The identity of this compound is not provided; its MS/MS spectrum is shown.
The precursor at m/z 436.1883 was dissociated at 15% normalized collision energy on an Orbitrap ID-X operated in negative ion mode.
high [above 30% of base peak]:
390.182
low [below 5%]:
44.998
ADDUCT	[M+HCOO]-
FORMULA	C23H25N3O3
SMILES	Cc1ccc(C(=O)N2CCC(NC(=O)Cc3ccc4c(c3)NC(=O)C4)CC2)cc1
